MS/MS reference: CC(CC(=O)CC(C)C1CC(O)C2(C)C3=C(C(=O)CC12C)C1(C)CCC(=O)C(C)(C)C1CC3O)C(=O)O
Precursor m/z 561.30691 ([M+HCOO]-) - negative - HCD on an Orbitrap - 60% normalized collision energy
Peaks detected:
285.14871: 1.00 (C18H21O3-); 299.16440: 0.48 (C19H23O3-); 301.18005: 0.18 (C19H25O3-); 149.06049: 0.14 (C9H9O2-); 151.11226: 0.12 (C10H15O-); 285.18445: 0.10 (C19H25O2-); 300.17255: 0.09 (C19H24O3-); 233.15402: 0.09 (C15H21O2-); 355.22684: 0.07 (C23H31O3-); 79.05490: 0.07 (C6H7-); 149.09670: 0.07 (C10H13O-); 195.10217: 0.07 (C11H15O3-); 85.06542: 0.06 (C5H9O-); 97.06541: 0.06 (C6H9O-); 283.17050: 0.05 (C19H23O2-); 497.29135: 0.05 (C30H41O6-)
